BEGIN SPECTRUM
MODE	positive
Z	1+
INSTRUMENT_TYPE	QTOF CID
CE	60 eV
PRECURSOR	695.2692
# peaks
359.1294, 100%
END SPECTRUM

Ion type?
[2M+Na]+
So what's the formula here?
C16H18F2N4O2
